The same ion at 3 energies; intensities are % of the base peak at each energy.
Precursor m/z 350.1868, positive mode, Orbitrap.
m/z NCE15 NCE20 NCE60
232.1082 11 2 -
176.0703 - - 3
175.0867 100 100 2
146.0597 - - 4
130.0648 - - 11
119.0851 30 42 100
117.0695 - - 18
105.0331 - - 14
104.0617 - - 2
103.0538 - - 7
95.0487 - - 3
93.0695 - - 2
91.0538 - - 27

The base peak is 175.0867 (C10H11N2O+) when the collision energy is low and 119.0851 (C9H11+) when it is high.
Precursor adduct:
[M+H]+
Fragment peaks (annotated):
232.1082 C12H14N3O2+, 175.0867 C10H11N2O+, 130.0648 C9H8N+, 119.0851 C9H11+, 117.0695 C9H9+, 91.0538 C7H7+
Best-fit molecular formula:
C21H23N3O2
Which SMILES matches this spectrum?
Cc1ccc(C(C)N(C)C(=O)NCc2cc(-c3ccccc3)on2)cc1
